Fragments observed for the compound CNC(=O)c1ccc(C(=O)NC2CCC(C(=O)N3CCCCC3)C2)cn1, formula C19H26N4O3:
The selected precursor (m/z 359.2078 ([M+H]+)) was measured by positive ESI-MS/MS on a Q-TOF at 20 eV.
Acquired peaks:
'86.0974','21' <C5H12N+>
'162.0672','2' <C8H8N3O+>
'163.0511','49' <C8H7N2O2+>
'180.1391','12' <C11H18NO+>
'274.1195','31' <C14H16N3O3+>
'359.2086','100' <C19H27N4O3+>
Collision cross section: 194.8
